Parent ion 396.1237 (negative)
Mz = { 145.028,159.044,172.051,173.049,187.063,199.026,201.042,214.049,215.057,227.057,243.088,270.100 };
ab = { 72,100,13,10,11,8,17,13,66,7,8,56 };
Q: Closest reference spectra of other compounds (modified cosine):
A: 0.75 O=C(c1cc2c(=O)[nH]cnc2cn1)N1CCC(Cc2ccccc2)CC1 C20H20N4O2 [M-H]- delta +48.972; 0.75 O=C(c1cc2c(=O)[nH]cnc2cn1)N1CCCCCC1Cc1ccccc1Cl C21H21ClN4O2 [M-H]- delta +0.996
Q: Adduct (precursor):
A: [M-H]-
Q: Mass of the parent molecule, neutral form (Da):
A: 397.1306
Q: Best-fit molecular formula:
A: C20H20ClN5O2
Q: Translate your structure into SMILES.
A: O=C(c1cc2c(=O)[nH]cnc2cn1)N1CCCN(Cc2ccc(Cl)cc2)CC1
Q: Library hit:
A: 6-{4-[(4-chlorophenyl)methyl]-1,4-diazepane-1-carbonyl}-3H,4H-pyrido[3,4-d]pyrimidin-4-one
Q: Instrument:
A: Bruker timsTOF Pro 2
Q: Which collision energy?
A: 60 eV
Q: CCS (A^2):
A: 197.8
